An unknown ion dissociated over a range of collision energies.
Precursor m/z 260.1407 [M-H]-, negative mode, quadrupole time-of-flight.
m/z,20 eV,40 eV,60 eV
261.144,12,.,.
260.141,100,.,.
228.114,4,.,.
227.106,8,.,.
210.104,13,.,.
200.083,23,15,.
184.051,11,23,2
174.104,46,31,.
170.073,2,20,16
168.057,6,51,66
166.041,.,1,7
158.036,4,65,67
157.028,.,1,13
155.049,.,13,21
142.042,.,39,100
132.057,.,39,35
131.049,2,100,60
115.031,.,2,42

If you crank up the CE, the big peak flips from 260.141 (C14H18N3O2-) to 142.042 (C8H4N3-).
- Molecular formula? C14H19N3O2
- Compound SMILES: CCCNc1ccc(C#N)cc1NC(=O)C(C)OC
